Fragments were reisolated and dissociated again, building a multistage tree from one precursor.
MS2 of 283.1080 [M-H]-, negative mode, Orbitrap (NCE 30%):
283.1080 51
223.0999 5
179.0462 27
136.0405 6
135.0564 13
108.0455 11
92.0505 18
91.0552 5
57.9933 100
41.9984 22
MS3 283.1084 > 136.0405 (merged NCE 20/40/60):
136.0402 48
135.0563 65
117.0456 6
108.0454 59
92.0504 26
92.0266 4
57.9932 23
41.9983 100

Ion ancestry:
C16H15N2O3- -(C9H9NO)-> C7H6NO2-
1. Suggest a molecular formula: C16H16N2O3
2. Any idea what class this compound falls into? Benzoic acids and derivatives
3. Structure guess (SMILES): O=C(NO)c1cccc(C(=O)NCCc2ccccc2)c1
